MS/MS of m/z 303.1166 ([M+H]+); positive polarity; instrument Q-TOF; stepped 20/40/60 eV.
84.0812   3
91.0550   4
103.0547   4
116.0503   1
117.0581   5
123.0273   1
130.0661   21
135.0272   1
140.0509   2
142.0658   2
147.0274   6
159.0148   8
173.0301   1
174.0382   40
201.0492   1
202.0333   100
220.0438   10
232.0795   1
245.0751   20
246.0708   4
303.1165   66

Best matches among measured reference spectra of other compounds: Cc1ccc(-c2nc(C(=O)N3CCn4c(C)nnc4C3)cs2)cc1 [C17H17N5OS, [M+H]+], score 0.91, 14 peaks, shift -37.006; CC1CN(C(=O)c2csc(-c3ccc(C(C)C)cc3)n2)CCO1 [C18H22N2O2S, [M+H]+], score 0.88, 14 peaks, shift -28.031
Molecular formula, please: C16H18N2O2S
Q: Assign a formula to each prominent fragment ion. 245.0751 C13H13N2OS+, 202.0333 C11H8NOS+, 174.0382 C10H8NS+, 159.0148 C9H5NS+, 91.0550 C7H7+
Double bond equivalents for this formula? 9
Notes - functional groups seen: amide, benzene ring, morpholine, thiazole
Identity: 2-methyl-4-[2-(4-methylphenyl)-1,3-thiazole-4-carbonyl]morpholine
Compound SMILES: Cc1ccc(-c2nc(C(=O)N3CCOC(C)C3)cs2)cc1
